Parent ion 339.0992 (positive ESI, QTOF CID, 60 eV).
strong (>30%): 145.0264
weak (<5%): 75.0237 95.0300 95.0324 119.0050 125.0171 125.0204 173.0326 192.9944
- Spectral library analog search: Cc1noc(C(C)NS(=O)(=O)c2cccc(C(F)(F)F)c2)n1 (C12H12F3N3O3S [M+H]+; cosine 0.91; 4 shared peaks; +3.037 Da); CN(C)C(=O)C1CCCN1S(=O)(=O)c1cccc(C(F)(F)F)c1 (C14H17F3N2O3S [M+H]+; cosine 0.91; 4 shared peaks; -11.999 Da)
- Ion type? [M+H]+
- Candidate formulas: C13H17F3N2O3S (+2.1 ppm), C10H16ClF5N4O (-4.0 ppm), C13H20F2N2O2S2 (-4.4 ppm), C16H16F2N2O2S (+5.5 ppm), C8H16Cl2N10O (+9.9 ppm); 98 CHNOPSFCl formulas within 10 ppm
- State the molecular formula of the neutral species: C13H17F3N2O3S
- Which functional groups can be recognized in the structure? amide; sulfonamide; benzene ring; trifluoromethyl
- Predicted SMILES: c1cc(C(F)(F)F)cc(S(=O)(=O)NC(C(N)=O)C(C)CC)c1
- Compound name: 3-methyl-2-[3-(trifluoromethyl)benzenesulfonamido]pentanamide
